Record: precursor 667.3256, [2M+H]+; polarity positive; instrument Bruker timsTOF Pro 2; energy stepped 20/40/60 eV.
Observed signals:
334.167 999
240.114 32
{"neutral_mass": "333.1590", "precursor_ion": "C38H39N10O2+", "fragments": "334.167 C19H20N5O+, 240.114 C14H14N3O+", "formula": "C19H19N5O", "rdbe": "13", "groups": "amide; benzene ring; imidazole", "name": "N-(3-{5H,6H,7H,8H-imidazo[1,2-a]pyridin-2-yl}phenyl)-5-methylpyrazine-2-carboxamide", "smiles": "Cc1cnc(C(=O)Nc2cccc(-c3cn4c(n3)CCCC4)c2)cn1"}
